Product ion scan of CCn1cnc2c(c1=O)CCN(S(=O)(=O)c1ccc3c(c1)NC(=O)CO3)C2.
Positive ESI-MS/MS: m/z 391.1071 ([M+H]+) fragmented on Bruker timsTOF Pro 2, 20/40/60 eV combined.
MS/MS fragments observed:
| m/z | Relative | assignment |
| --- | --- | --- |
| 121.0270 | 61 |  |
| 126.0670 | 5 |  |
| 148.0389 | 56 | C8H6NO2+ |
| 149.0228 | 78 |  |
| 149.0266 | 49 |  |
| 178.1006 | 100 |  |
| 391.1061 | 87 | C17H19N4O5S+ |
